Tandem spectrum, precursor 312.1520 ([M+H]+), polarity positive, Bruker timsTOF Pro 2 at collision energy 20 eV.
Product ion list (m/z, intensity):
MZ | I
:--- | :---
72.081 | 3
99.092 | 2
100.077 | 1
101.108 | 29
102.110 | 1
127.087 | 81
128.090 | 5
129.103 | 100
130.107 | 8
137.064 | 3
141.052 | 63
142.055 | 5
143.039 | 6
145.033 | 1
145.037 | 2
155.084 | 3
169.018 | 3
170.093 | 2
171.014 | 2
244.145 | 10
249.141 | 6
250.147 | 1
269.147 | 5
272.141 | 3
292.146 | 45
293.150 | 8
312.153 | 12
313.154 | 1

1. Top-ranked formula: C15H19F2N3O2
2. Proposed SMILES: CC1CN(C(=O)NCc2ccc(C(F)F)cc2)CC(=O)N1C
3. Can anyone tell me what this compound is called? N-{[4-(difluoromethyl)phenyl]methyl}-3,4-dimethyl-5-oxopiperazine-1-carboxamide
